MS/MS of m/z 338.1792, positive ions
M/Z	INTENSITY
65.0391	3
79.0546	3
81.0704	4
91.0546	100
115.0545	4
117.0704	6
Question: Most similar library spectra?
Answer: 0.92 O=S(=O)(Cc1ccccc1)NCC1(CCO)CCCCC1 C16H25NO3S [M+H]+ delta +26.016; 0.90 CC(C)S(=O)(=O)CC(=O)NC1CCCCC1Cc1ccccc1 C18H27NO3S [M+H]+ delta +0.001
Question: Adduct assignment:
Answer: [M+H]+
Question: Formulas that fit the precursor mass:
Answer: C15H28FNO4S (-1.1 ppm), C18H27NO3S (+2.3 ppm), C19H20FN5 (+4.9 ppm), C17H30Cl2FN (-6.0 ppm); 29 CHNOPSFCl formulas within 10 ppm
Question: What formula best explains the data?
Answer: C18H27NO3S
Question: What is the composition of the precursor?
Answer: C18H28NO3S+
Question: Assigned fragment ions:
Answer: 117.0704 C9H9+; 115.0545 C9H7+; 91.0546 C7H7+; 81.0704 C6H9+; 65.0391 C5H5+
Question: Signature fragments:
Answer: 91.0546 = benzyl/tropylium
Question: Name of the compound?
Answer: N-(2-benzylcyclopentyl)-2-(2-methylpropanesulfonyl)acetamide
Question: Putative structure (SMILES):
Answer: c1ccccc1CC1CCCC1NC(=O)CS(=O)(=O)CC(C)C
Question: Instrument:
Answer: Bruker timsTOF Pro 2
Question: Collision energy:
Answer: 60 eV
Question: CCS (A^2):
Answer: 177.8
